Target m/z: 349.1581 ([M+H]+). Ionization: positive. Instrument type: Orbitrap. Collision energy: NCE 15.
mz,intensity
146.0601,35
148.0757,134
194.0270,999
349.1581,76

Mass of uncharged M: 348.1508. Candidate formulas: C18H24N2O3S (+0.2 ppm), C13H27F2O6P (-1.5 ppm), C18H22ClFN4 (-2.5 ppm), C20H25ClO3 (+4.6 ppm); 36 CHNOPSFCl formulas within 5 ppm. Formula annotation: C18H24N2O3S. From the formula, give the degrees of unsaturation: 8. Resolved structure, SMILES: Cn1cc(S(=O)(=O)NC(=O)CCCC2CCCC2)c2ccccc21.
